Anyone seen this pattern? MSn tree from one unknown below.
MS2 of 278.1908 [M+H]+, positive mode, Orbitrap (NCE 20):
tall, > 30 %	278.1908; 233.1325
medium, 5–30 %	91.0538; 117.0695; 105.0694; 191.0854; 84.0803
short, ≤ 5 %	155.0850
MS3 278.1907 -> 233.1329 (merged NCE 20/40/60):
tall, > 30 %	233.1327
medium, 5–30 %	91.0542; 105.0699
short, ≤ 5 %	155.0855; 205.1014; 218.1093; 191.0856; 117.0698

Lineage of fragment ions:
C20H24N+ -(C2H7N)-> C18H17+
FORMULA: C20H23N
SMILES: c1cccc2c1CCc1ccccc1C2=CCCN(C)C
NAME: amitriptyline
